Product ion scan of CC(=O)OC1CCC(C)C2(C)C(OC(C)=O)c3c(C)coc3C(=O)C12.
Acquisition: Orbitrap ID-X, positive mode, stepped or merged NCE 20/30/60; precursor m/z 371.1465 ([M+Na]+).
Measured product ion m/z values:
**S (over 30%)** 371.1467 [C19H24NaO6+]
**M (5 to 30%)** 229.1226 [C15H17O2+] / 251.1044 [C15H16NaO2+] / 311.1259 [C17H20NaO4+]
**W (up to 5%)** 159.0803 [C11H11O+] / 201.1277 [C14H17O+] / 214.0993 [C14H14O2+]
